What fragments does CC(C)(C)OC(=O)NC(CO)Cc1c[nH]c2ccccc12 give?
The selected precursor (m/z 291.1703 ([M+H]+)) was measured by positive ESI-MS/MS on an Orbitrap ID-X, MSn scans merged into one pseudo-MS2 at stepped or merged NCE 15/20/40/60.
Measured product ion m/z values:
# m/e	abundance	Ion
51.0229	0.05
53.0385	0.02	C4H5+
60.0442	0.10	C2H6NO+
77.0384	0.31	C6H5+
95.0490	0.16
103.0541	0.21
105.0446	0.07
117.0572	0.02	C8H7N+
128.0494	0.03	C9H6N+
130.0649	1.00	C9H8N+
132.0805	0.06	C9H10N+
144.0805	0.02	C10H10N+
174.0911	0.38	C11H12NO+
191.1175	0.38	C11H15N2O+
235.1074	0.06	C12H15N2O3+
